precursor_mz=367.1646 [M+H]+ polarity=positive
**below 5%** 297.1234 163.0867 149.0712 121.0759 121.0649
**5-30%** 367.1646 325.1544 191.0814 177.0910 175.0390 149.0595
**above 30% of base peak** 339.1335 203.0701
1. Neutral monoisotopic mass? 366.1580
2. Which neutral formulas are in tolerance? C17H26F3O3P (+0.4 ppm), C21H22N2O4 (-1.7 ppm), C13H27Cl2F3N4 (+2.3 ppm), C14H27F4O4P (-2.7 ppm), C18H23FN2O5 (-4.9 ppm); 41 CHNOPSFCl formulas within 5 ppm
3. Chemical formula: C21H22N2O4
4. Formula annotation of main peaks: 339.1335 C19H19N2O4+, 203.0701 C12H11O3+, 191.0814 C10H11N2O2+, 175.0390 C10H7O3+, 149.0595 C9H9O2+
5. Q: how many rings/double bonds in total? 12
6. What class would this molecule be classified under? Benzene and substituted derivatives / Anilides
7. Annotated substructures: amide, benzene ring, furan
8. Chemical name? 5-ETHOXY-2-METHYL-N-[4-(N-METHYLACETAMIDO)PHENYL]-1-BENZOFURAN-3-CARBOXAMIDE
9. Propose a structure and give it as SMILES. CCOc1ccc2oc(C)c(C(=O)Nc3ccc(N(C)C(C)=O)cc3)c2c1
10. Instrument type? Orbitrap ID-X
11. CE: NCE 30%
